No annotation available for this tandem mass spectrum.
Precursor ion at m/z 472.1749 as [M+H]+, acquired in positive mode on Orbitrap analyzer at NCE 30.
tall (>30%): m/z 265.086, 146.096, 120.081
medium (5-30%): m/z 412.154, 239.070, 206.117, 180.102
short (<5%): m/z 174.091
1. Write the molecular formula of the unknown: C28H25NO6
2. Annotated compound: EiM07-19709
3. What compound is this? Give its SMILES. COC(=O)C(Cc1ccccc1)NC(=O)C(C)Oc1ccc2c(-c3ccccc3)cc(=O)oc2c1
